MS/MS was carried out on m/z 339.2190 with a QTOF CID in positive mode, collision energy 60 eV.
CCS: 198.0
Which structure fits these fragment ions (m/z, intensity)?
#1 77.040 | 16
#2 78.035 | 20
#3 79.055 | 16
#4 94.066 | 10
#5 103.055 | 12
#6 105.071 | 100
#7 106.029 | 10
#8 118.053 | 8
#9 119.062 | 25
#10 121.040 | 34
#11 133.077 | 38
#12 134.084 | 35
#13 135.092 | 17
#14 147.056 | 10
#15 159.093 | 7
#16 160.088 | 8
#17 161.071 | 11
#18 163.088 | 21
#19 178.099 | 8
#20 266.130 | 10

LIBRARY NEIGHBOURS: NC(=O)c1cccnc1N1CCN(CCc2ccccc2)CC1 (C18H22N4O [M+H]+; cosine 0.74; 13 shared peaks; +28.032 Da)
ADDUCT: [M+H]+
NEUTRAL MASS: 338.2107
FORMULA: C20H26N4O
FRAGMENTS: 134.084 C8H10N2+; 133.077 C8H9N2+; 105.071 C8H9+
SMILES: Cc1cccc(CNC(=O)c2ccc(N3CC(C)NC(C)C3)nc2)c1
